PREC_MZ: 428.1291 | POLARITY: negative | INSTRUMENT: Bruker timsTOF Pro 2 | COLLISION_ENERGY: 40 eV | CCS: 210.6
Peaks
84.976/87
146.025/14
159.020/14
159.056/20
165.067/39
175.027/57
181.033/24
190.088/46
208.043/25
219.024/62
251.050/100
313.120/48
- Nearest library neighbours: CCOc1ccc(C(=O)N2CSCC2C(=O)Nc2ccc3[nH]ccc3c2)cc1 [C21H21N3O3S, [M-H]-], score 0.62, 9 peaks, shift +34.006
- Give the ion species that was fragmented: [M-H]-
- what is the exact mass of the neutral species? 429.1358
- Suggest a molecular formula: C21H23N3O5S
- Main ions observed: 208.043 C10H10NO2S-, 190.088 C11H12NO2-, 165.067 C8H9N2O2-, 159.056 C9H7N2O-, 159.020 C8H3N2O2-, 146.025 C8H4NO2-, 84.976 C3HOS-
- Structure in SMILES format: CCOc1ccc(C(=O)N2CSCC2C(=O)Nc2ccc(NC(=O)OC)cc2)cc1
